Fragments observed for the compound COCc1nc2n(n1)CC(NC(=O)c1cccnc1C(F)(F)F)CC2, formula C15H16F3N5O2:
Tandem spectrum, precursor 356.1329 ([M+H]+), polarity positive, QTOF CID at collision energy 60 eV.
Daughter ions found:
strong (above 30% of base peak): 134.072 | medium (5-30%): 77.039 / 80.051 / 107.061 / 146.022 / 159.093 / 160.037 / 174.017 | weak (below 5%): 78.035 / 79.055 / 93.045 / 96.025 / 106.065 / 133.064 / 169.077 / 187.049 / 187.088
